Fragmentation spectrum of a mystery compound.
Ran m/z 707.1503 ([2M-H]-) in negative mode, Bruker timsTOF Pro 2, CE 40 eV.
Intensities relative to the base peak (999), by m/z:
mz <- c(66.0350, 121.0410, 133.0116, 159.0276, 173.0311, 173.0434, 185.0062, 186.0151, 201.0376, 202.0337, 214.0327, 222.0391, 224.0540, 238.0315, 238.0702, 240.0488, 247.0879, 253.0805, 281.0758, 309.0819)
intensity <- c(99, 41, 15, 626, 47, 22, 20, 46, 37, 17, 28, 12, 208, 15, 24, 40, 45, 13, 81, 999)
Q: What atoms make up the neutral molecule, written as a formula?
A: C17H14N4O3S
Q: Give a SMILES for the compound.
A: O=C(O)c1cn(C2CN(C(=O)c3sccc3-c3ccccc3)C2)nn1
